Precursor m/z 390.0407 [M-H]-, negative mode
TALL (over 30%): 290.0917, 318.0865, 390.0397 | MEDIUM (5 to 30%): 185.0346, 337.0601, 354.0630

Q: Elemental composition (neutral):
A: C18H15Cl2N3O3
Q: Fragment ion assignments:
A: 354.0630 C18H13ClN3O3-; 337.0601 C18H12ClN3O2-; 318.0865 C18H12N3O3-; 290.0917 C17H12N3O2-
Q: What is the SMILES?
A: Cc1noc(C)c1-c1cc(Cl)c(Nc2ccccc2C(=O)NO)c(Cl)c1
Q: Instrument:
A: Orbitrap ID-X
Q: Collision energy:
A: 15% (normalized)
